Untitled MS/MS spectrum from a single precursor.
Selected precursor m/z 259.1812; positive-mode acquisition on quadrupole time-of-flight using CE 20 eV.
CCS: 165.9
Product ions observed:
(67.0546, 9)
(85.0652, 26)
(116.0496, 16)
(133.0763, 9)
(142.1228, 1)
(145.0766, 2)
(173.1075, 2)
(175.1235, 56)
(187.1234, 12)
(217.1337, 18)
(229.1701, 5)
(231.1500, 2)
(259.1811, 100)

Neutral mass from [M+H]+: 259.1812 - 1.0073 = 258.1739 Da.
At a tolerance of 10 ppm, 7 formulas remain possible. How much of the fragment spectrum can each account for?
C16H22N2O +2.8 ppm, 100%
C6H20F2N8O +4.3 ppm, 25%
C9H19FN8 +8.7 ppm, 50%
Evidence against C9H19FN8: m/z 229.1701 is matched only by C15H21N2+ from C16H22N2O.
In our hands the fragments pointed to C16H22N2O: +2.8 ppm, RDBE 7.
Key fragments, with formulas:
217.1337 C13H17N2O+, loss of propene (C3H6)
187.1234 C12H15N2+, loss of C4H8O
175.1235 C11H15N2+, loss of C5H8O
133.0763 C8H9N2+, loss of C8H14O
116.0496 C8H6N+, loss of C8H17NO
85.0652 C5H9O+, loss of C11H14N2
67.0546 C5H7+, loss of C11H16N2O
Structural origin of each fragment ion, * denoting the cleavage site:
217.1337 *N(Cc1ccc(C#N)cc1)C1CCOCC1
187.1234 *C(*)N(Cc1ccc(C#N)cc1)C(C)C
175.1235 *N(Cc1ccc(C#N)cc1)C(C)C
133.0763 *N(*)Cc1ccc(C#N)cc1
The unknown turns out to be 4-{[(oxan-4-yl)(propan-2-yl)amino]methyl}benzonitrile; its formula is C16H22N2O and its SMILES is CC(C)N(Cc1ccc(C#N)cc1)C1CCOCC1.
